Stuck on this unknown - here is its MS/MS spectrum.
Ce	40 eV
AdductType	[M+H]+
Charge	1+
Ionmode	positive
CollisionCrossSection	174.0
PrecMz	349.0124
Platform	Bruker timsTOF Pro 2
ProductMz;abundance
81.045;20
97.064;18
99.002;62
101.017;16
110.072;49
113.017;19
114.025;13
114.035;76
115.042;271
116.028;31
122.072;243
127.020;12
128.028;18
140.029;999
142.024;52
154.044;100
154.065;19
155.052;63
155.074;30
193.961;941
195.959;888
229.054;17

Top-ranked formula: C14H13BrN4S. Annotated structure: C=CCn1c(C)nnc1SCc1ccc(C#N)cc1Br.
